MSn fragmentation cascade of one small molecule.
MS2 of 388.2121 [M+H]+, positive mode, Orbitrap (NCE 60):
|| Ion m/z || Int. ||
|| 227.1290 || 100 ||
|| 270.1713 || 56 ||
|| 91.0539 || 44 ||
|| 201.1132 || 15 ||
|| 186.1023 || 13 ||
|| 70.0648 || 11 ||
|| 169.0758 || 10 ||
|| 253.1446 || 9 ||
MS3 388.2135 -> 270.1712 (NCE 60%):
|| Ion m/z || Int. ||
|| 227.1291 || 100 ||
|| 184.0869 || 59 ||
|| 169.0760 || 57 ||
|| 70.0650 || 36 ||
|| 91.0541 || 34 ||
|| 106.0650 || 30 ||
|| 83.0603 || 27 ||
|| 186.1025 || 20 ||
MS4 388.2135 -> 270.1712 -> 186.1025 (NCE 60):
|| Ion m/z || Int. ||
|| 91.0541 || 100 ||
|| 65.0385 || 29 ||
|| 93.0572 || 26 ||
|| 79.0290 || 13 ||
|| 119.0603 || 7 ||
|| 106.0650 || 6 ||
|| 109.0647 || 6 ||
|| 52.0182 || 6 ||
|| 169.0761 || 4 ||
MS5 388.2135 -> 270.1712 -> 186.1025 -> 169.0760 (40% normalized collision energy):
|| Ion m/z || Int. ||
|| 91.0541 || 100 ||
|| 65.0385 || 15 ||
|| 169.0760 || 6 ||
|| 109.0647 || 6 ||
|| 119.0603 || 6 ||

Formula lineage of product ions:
C23H26N5O+ -(C8H6O)-> C15H20N5+ -(C4H8N2)-> C11H12N3+ -(H3N)-> C11H9N2+
Q: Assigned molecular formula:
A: C23H25N5O
Q: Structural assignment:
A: N1(c2ccc(Nc3ccc(C)cc3)nn2)CCN(C(=O)Cc2ccccc2)CC1
